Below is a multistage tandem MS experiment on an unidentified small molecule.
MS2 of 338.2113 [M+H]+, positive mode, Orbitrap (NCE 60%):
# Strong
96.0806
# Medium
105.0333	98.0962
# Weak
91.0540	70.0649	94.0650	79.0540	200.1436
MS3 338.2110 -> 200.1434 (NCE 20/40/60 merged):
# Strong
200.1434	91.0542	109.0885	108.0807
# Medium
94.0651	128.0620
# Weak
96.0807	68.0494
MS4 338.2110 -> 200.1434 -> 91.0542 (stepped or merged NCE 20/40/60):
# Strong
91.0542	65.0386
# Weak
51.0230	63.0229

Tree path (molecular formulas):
C22H28NO2+ -(C8H10O2)-> C14H18N+ -(C7H11N)-> C7H7+
formula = C22H27NO2
smiles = CN1C(CC(=O)c2ccccc2)CCCC1CC(O)c1ccccc1
name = lobeline
